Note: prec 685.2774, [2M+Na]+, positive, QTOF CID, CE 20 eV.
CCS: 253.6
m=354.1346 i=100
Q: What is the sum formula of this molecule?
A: C16H18FN5O2
